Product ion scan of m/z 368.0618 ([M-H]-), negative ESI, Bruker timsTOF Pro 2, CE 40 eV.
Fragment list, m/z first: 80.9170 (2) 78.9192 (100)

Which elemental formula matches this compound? C15H20BrN3O3
Formula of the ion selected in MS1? C15H19BrN3O3-
Top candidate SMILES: COCCC(=O)N1CCC(NC(=O)c2ccncc2Br)CC1
